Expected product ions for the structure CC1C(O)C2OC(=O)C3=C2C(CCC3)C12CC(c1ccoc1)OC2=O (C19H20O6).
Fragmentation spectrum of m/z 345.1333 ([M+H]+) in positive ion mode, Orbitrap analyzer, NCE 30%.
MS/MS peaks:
high (above 30% of base peak): m/z 253.1222; 281.1175; 299.1282
mid (5-30%): m/z 81.0331; 95.0488; 149.0594; 163.0752; 207.1166; 225.1275; 227.0705; 235.1118; 239.0703; 241.0861; 263.1063; 271.1330; 327.1228
